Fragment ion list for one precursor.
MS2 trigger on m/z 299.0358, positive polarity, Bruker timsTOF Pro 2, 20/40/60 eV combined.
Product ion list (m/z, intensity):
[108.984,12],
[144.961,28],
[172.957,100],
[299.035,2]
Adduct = [M+H]+
Formula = C13H12Cl2N2O2
Smiles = Cc1cc(CN(C)C(=O)c2ccc(Cl)cc2Cl)no1
